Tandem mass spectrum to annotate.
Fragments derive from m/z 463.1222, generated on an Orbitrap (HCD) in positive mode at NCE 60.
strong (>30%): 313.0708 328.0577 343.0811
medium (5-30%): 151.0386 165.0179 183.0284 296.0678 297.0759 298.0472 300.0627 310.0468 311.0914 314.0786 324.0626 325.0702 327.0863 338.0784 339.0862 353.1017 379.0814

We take [M+H]+, so the intact neutral weighs 463.1222 - 1.0073 = 462.1149 Da.
Of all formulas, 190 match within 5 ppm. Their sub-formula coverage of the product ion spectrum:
C19H14N10O5 +0.1 ppm, 98%
C23H23FO7S +0.2 ppm, 98%
C21H17F3N4O5 -0.4 ppm, 98%
C15H19FN6O10 +0.6 ppm, 98%
C22H22O11 -2.8 ppm, 98%
Equal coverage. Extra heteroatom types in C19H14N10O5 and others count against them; C22H22O11 stands (-2.8 ppm, RDBE 12).
My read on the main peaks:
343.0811 C18H15O7+, loss of C4H8O4
339.0862 C19H15O6+, loss of C3H8O5
338.0784 C19H14O6+, loss of C3H9O5
328.0577 C17H12O7+, loss of C5H11O4
324.0626 C18H12O6+, loss of C4H11O5
313.0708 C17H13O6+, loss of C5H10O5
298.0472 C16H10O6+, loss of C6H13O5
Which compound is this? Isoscoparin, C22H22O11, SMILES c1c(-c2ccc(O)c(OC)c2)oc2cc(O)c(C3OC(CO)C(O)C(O)C3O)c(O)c2c1=O.
NP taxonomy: Shikimates and Phenylpropanoids > Flavonoids
In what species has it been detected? Isatis tinctoria, Gentiana sino-ornata and 5 more
